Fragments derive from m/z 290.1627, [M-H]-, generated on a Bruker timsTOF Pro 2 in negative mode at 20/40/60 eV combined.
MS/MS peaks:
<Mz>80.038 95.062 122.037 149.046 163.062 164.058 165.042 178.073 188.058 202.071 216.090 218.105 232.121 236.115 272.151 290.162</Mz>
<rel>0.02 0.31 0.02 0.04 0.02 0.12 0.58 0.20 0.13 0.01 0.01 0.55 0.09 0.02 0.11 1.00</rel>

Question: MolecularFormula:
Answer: C14H21N5O2
Question: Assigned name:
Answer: 6-(2,5-diethylmorpholin-4-yl)-1-methyl-1H,4H,5H-pyrazolo[3,4-d]pyrimidin-4-one
Question: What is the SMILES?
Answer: c12nc(N3CC(CC)OCC3CC)[nH]c(=O)c1cnn2C
